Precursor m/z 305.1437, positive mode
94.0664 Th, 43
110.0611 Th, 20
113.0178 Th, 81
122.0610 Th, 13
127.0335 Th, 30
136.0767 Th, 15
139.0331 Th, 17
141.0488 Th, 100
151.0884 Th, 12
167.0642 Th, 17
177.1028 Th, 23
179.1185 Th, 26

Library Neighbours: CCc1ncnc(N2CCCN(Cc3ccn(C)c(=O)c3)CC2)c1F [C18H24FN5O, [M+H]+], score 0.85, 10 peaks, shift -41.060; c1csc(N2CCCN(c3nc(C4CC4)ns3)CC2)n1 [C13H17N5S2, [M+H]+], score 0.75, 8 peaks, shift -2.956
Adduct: [M+H]+
Formula: C15H20N4OS
Fragments: 179.1185 C10H15N2O+, 177.1028 C10H13N2O+, 167.0642 C8H11N2S+, 141.0488 C6H9N2S+, 127.0335 C5H7N2S+, 113.0178 C4H5N2S+, 110.0611 C6H8NO+, 94.0664 C6H8N+
Groups: tertiary amine, pyridine, thiazole
Smiles: Cn1ccc(CN2CCCN(c3nccs3)CC2)cc1=O
Instrument: Bruker timsTOF Pro 2
Collision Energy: 40 eV
Ccs: 163.2
